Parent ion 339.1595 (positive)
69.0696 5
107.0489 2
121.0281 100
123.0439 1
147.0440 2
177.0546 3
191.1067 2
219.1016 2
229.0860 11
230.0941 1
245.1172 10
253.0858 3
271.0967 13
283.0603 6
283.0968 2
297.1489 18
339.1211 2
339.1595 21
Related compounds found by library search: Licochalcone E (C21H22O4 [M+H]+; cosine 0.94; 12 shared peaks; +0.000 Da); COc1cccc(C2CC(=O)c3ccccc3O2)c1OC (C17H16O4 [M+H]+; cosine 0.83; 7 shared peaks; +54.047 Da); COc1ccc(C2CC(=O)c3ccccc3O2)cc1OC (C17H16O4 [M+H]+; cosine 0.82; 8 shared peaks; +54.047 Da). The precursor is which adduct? [M+H]+. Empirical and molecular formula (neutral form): C21H22O4. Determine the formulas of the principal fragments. 297.1489 C19H21O3+; 271.0967 C16H15O4+; 229.0860 C14H13O3+; 121.0281 C7H5O2+; 69.0696 C5H9+. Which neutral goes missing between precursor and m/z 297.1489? C2H2O. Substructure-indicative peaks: 147.0440 = coumaroyl acylium. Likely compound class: Linear 1,3-diarylpropanoids / Chalcones and dihydrochalcones. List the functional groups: ketone; phenol; methoxy; benzene ring. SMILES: C=CC(C)(C)c1cc(C=CC(=O)c2ccc(OC)cc2)c(O)cc1O. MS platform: Orbitrap ID-X. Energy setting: 30% (normalized).
